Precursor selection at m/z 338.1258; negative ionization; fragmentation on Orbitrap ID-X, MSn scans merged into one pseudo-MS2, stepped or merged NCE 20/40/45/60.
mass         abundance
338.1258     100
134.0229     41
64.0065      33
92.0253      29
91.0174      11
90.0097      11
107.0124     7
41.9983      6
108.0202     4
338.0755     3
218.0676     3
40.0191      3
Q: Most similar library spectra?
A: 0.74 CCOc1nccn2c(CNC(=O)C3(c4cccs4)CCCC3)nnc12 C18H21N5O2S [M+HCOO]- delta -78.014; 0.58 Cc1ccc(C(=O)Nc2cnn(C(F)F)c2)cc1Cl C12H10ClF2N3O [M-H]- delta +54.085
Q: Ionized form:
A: [M-H]-
Q: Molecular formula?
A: C17H17N5O3
Q: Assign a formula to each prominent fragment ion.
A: 134.0229 C5H2N4O-, 41.9983 CNO-
Q: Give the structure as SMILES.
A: CCOc1nccn2c(CNC(=O)c3ccc(C(C)=O)cc3)nnc12
